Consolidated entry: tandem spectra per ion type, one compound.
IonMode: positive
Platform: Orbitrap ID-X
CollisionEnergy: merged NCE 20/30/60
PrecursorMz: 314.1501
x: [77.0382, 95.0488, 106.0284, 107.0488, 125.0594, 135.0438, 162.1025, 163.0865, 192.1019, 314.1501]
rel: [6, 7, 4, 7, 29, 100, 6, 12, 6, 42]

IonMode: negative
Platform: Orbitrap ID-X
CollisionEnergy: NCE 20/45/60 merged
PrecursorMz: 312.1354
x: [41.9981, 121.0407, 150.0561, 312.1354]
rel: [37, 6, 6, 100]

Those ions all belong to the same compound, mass 313.1428 from 314.1501 as [M+H]+; 313.1427 from 312.1354 as [M-H]-.
FORMULA	C17H19N3O3
FRAGMENTS	from the [M-H]- precursor, 150.0561 C8H8NO2-, 121.0407 C6H5N2O-, 41.9981 CNO-
NAME	N-{3-[(3-methoxybenzoyl)amino]propyl}isonicotinamide
SMILES	COc1cccc(C(=O)NCCCNC(=O)c2ccncc2)c1
